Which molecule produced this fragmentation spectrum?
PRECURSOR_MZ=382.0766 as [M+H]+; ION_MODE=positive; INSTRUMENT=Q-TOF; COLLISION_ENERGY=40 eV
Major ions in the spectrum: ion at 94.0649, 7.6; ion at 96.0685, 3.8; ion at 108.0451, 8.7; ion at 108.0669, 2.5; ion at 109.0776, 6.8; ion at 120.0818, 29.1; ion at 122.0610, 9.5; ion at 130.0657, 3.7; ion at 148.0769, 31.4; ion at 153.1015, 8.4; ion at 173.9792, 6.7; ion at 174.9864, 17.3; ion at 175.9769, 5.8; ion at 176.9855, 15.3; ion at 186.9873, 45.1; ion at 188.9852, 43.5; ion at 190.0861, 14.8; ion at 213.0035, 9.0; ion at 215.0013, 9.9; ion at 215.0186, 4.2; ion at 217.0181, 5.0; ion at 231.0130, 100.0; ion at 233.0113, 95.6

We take [M+H]+, so the intact neutral weighs 382.0766 - 1.0073 = 381.0693 Da.
Allowing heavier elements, C16H20BrN3O3 fits at +1.4 ppm (RDBE 8).
Taking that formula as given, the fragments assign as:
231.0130 C8H12BrN2O+, loss of C8H9NO2
186.9873 C6H8BrN2+, loss of C10H13NO3
174.9864 C5H8BrN2+, loss of C11H13NO3
148.0769 C9H10NO+, loss of C7H11BrN2O2
120.0818 C8H10N+, loss of C8H11BrN2O3
Everything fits CC(=O)Nc1ccc(OCC(O)Cn2nc(C)c(Br)c2C)cc1, a C16H20BrN3O3 molecule.
